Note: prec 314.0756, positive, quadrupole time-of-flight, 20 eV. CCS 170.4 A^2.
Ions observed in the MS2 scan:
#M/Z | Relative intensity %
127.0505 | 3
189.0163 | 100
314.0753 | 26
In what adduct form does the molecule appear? [M+H]+
Deduce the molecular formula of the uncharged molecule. C13H10F3N3O3
State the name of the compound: N-(6-methyl-2-oxo-1,2-dihydropyrimidin-4-yl)-4-(trifluoromethoxy)benzamide
Deduced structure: Cc1cc(NC(=O)c2ccc(OC(F)(F)F)cc2)nc(=O)[nH]1
